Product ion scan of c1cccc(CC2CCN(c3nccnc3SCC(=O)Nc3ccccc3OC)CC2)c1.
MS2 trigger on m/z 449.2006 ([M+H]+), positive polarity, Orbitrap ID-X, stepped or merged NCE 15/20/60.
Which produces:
LOW (<5%):
128.0277 131.0855 [C10H11+] 139.0199 [C5H5N3S+] 142.0433 [C5H8N3S+] 152.0276 [C6H6N3S+] 166.0434 [C7H8N3S+] 180.0591 [C8H10N3S+] 192.0591 [C9H10N3S+] 206.0748 [C10H12N3S+]
MID (5-30%):
91.0541 [C7H7+] 129.0698 [C10H9+] 140.0277 [C5H6N3S+] 154.0433 [C6H8N3S+] 284.1219 [C16H18N3S+] 298.1375 [C17H20N3S+] 449.2003 [C25H29N4O2S+]
HIGH (>30%):
326.1318 [C18H20N3OS+]
